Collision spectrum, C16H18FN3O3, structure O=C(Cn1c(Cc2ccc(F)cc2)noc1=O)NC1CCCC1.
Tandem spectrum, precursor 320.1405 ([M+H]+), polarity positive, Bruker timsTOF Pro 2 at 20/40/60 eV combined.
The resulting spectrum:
83.0297; 4 / 108.0374; 5 / 109.0455; 65 / 124.0565; 11 / 134.0407; 2 / 135.0487; 88 / 146.0409; 4 / 149.0516; 2 / 150.0594; 4 / 163.0677; 100 / 190.0785; 3 / 191.0625; 30 / 207.0573; 18 / 208.0889; 6 / 234.0681; 2 / 235.0521; 16 / 252.0784; 34 / 276.1515; 2 / 320.1410; 17
CCS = 166.8
